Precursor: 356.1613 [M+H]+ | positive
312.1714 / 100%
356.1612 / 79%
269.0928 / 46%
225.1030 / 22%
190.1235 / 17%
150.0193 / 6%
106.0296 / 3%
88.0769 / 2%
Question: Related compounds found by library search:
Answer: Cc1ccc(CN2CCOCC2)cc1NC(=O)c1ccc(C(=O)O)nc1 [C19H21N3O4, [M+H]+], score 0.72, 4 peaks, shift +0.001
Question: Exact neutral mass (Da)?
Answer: 355.1532
Question: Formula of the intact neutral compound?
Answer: C19H21N3O4
Question: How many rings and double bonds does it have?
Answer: 11
Question: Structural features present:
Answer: carboxylic acid; amide; tertiary amine; benzene ring; pyridine; morpholine
Question: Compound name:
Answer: 5-{[2-(morpholin-4-yl)-1-phenylethyl]carbamoyl}pyridine-2-carboxylic acid
Question: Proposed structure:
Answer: O=C(NC(CN1CCOCC1)c1ccccc1)c1ccc(C(=O)O)nc1
Question: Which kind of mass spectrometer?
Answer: Bruker timsTOF Pro 2
Question: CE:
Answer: 20 eV
Question: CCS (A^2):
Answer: 191.8
